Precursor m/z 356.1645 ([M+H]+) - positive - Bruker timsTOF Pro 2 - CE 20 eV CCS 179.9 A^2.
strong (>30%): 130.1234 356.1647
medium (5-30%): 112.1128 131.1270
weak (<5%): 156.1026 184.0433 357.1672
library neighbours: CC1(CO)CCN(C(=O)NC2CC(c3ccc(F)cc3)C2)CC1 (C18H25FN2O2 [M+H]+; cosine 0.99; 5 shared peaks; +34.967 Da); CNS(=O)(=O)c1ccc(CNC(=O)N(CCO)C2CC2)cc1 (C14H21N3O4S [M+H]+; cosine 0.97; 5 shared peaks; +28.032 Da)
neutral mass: 355.1566
formula: C16H25N3O4S
precursor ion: C16H26N3O4S+
smiles: O=S(C)(=O)Nc1cccc(CNC(=O)N2CC(C)OC(CC)C2)c1
